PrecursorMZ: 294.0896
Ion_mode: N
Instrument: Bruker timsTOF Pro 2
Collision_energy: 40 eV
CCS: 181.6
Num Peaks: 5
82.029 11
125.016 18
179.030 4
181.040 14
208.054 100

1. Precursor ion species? [M-H]-
2. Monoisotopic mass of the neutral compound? 295.0975
3. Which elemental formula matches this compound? C15H18ClNO3
4. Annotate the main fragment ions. 208.054 C11H11ClNO-; 125.016 C7H6Cl-; 82.029 C4H4NO-
5. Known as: 3-[1-(3-chloro-4-methylphenyl)-N-cyclopropylformamido]-2-methylpropanoic acid
6. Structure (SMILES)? Cc1ccc(C(=O)N(CC(C)C(=O)O)C2CC2)cc1Cl
